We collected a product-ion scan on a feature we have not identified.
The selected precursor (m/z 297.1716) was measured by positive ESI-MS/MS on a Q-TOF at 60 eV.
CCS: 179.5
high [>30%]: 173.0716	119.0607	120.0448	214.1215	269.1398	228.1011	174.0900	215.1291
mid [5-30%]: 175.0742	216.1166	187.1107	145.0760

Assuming [M+H]+, subtracting the adduct gives 297.1716 - 1.0073 = 296.1643 Da for the neutral.
10 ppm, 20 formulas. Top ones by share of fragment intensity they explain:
C14H21FN4O2 -1.8 ppm, 58%
C17H20N4O +2.1 ppm, 95%
C15H25N2O2P -3.5 ppm, 65%
C10H17FN10 +7.3 ppm, 76%
The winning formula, C17H20N4O, shows a +2.1 ppm deviation and RDBE 10.
Fragments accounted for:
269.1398 C15H17N4O+, loss of ethylene (C2H4)
228.1011 C12H12N4O+, loss of C5H9
215.1291 C12H15N4+, loss of C5H6O
174.0900 C11H12NO+, loss of C6H9N3
120.0448 C7H6NO+, loss of C10H15N3
Substructures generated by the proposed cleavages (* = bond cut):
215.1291 *Nc1ccc(-c2nnc3n2CCCC3)cc1
174.0900 *c1ccc(NC(=O)C2CCC2)cc1
120.0448 *C(=O)Nc1ccc(*)cc1
Structure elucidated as O=C(Nc1ccc(-c2nnc3n2CCCC3)cc1)C1CCC1; its formula is C17H20N4O.
